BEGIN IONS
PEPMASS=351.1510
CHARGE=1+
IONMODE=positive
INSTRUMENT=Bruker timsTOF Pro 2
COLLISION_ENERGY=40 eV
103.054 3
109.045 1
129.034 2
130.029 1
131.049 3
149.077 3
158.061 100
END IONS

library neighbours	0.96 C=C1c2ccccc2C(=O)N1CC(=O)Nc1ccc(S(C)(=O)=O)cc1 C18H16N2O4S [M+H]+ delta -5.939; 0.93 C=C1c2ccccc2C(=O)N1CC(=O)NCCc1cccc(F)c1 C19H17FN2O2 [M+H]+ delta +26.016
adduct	[M+H]+
candidate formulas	C15H25Cl2FN4 (-0.9 ppm), C21H19FN2O2 (+1.9 ppm), C13H20F6N2O2 (+2.4 ppm), C26H19F (-9.6 ppm); 73 CHNOPSFCl formulas within 10 ppm
formula	C21H19FN2O2
fragments	131.049 C9H7O+
smiles	C=C1c2ccccc2C(=O)N1CC(=O)N1CCCC1c1cccc(F)c1
name	2-{2-[2-(3-fluorophenyl)pyrrolidin-1-yl]-2-oxoethyl}-3-methylidene-2,3-dihydro-1H-isoindol-1-one
